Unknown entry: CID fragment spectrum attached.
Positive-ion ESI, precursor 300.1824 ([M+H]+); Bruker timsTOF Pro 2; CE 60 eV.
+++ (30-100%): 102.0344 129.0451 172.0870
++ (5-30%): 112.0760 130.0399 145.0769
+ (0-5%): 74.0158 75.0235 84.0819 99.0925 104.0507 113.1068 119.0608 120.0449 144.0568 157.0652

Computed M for [M+H]+: 300.1824 - 1.0073 = 299.1751
Accurate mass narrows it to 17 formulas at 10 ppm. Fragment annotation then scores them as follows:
C16H21N5O +1.7 ppm, 100%
C8H25N7O3S +3.9 ppm, 58%
C9H26N5O4P +9.6 ppm, 21%
The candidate C16H21N5O wins on explained fragment intensity; error +1.7 ppm, RDBE 9.
Product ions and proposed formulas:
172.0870 C10H10N3+, loss of C6H12N2O
129.0451 C8H5N2+, loss of C8H17N3O
120.0449 C7H6NO+, loss of C9H16N4
113.1068 C6H13N2+, loss of C10H9N3O
112.0760 C6H10NO+, loss of C10H12N4
99.0925 C5H11N2+, loss of C11H11N3O
Product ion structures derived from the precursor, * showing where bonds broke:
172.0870 *CCNc1cnc2ccccc2n1
129.0451 *c1cnc2ccccc2n1
113.1068 *CCN1CCN(*)CC1
112.0760 *CCN(CC*)C(C)=O
Candidate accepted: CC(=O)N1CCN(CCNc2cnc3ccccc3n2)CC1, C16H21N5O.
